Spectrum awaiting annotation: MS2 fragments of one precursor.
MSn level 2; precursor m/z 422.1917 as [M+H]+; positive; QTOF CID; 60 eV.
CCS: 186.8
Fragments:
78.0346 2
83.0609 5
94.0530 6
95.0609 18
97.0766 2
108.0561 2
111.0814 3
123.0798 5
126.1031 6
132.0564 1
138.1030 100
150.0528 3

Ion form [M+H]+; neutral M computed as 422.1917 - 1.0073 = 421.1844.
Of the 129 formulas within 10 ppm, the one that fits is C19H22F3N7O (+1.5 ppm, RDBE 11).
Fragment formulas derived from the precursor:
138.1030 C7H12N3+, loss of C12H11F3N4O
126.1031 C6H12N3+, loss of C13H11F3N4O
83.0609 C4H7N2+, loss of C15H16F3N5O
Q: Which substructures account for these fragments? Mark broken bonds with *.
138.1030 *Cc1cnc(N(C)C)n1C
126.1031 *c1cnc(N(C)C)n1C
83.0609 *c1cnc(*)n1C
The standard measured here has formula C19H22F3N7O and structure CN(C)c1ncc(CN2CCC(c3nc(-c4ccccn4)no3)(C(F)(F)F)C2)n1C.
